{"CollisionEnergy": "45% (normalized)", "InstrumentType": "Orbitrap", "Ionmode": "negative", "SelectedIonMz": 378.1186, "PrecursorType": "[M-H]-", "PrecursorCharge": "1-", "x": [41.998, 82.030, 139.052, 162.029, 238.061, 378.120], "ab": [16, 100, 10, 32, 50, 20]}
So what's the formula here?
C17H16F3N5O2
Peak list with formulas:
238.061 C11H7F3N3-, 162.029 C5H3F3N3-, 139.052 C6H7N2O2-, 82.030 C4H4NO-, 41.998 CNO-
Are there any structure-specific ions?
41.998 = cyanate
Total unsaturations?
11
List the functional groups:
amide, lactam, aniline nitrogen, benzene ring, pyrimidine, trifluoromethyl
Report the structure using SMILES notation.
O=C1CC(CNC(=O)c2cccc(Nc3nccc(C(F)(F)F)n3)c2)CN1
What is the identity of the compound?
N-[(5-oxopyrrolidin-3-yl)methyl]-3-{[4-(trifluoromethyl)pyrimidin-2-yl]amino}benzamide
